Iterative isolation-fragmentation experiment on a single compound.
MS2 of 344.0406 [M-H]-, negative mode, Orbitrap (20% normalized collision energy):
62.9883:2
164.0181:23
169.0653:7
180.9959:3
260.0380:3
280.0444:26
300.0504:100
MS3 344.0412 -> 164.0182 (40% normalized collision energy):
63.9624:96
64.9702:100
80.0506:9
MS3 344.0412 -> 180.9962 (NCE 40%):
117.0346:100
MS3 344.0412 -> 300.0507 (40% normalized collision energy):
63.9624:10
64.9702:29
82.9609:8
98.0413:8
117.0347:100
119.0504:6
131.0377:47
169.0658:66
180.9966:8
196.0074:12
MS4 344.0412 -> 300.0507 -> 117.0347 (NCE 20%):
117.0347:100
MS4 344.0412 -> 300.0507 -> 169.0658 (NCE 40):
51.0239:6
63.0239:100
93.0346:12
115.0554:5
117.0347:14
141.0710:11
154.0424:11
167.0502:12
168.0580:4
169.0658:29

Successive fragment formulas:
C14H12F2NO5S- -(C9H5FO3)-> C5H7FNO2S-
C14H12F2NO5S- -(C6H7F2NO2)-> C8H5O3S-
C14H12F2NO5S- -(CO2)-> C13H12F2NO3S- -(C5H7F2NO2S)-> C8H5O-
FORMULA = C14H13F2NO5S
SMILES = O=C(O)C1CN(S(=O)(=O)c2cc3ccccc3o2)CCC1(F)F
